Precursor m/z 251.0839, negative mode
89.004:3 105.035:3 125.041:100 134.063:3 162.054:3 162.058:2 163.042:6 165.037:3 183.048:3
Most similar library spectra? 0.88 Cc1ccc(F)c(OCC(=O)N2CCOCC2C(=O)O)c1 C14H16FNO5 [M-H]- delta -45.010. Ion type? [M-H]-. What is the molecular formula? C12H13FN2O3. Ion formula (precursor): C12H12FN2O3-. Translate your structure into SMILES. Cc1ccc(F)c(OCC(=O)N2CCNC2=O)c1. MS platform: Bruker timsTOF Pro 2. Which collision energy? 20/40/60 eV combined. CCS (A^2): 156.2.
